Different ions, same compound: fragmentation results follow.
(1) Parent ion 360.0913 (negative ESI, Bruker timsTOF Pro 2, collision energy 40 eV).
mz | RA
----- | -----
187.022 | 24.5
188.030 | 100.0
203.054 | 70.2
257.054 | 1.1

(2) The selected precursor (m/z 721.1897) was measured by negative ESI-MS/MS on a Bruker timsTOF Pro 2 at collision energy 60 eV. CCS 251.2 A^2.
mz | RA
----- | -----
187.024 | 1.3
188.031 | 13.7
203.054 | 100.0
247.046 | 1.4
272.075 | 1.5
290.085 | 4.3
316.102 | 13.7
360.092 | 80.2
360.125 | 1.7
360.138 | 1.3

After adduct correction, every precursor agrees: 361.0986 from 360.0913 as [M-H]-; 361.0985 from 721.1897 as [2M-H]-.
Formula	C18H19NO5S
Fragments	from the [M-H]- precursor, 203.054 C12H11OS-; 188.030 C11H8OS-; 187.022 C11H7OS-
Smiles	COc1ccc(-c2cc(C(=O)N3CCOC(C(=O)O)C3)sc2C)cc1
